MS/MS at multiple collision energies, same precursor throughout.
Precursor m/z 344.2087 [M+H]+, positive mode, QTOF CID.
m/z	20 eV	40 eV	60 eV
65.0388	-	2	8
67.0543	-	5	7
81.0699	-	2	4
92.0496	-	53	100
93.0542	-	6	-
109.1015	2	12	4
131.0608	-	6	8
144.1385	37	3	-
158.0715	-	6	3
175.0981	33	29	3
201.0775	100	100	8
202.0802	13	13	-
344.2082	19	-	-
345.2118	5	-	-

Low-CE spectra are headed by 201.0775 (C10H9N4O+); high-CE spectra are headed by 92.0496 (C6H6N+).
Q: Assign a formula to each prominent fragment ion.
201.0775 C10H9N4O+, 175.0981 C9H11N4+, 144.1385 C8H18NO+, 109.1015 C8H13+, 92.0496 C6H6N+
Give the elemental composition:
C18H25N5O2
Structure, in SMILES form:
O=C(NCC1(CCO)CCCC1)Nc1ccn(Cc2ccccn2)n1
Best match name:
3-{[1-(2-hydroxyethyl)cyclopentyl]methyl}-1-{1-[(pyridin-2-yl)methyl]-1H-pyrazol-3-yl}urea
